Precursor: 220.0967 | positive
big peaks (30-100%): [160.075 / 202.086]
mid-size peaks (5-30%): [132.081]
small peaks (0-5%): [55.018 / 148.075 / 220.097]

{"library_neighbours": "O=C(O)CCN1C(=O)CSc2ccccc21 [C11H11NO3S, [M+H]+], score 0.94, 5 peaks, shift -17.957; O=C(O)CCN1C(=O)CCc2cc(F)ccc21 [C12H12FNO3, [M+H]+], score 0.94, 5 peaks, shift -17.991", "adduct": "[M+H]+", "neutral_mass": "219.0895", "candidate_formulas": "C12H13NO3 (-0.5 ppm), C7H14ClN5O (+3.4 ppm), C6H14N5O2P (+4.2 ppm); 4 CHNOPSFCl formulas within 5 ppm", "formula": "C12H13NO3", "fragments": "202.086 C12H12NO2+, 160.075 C10H10NO+, 132.081 C9H10N+", "name": "3-(2-oxo-1,2,3,4-tetrahydroquinolin-1-yl)propanoic acid", "smiles": "O=C(O)CCN1C(=O)CCc2ccccc21", "instrument": "Orbitrap ID-X", "collision_energy": "NCE 20"}
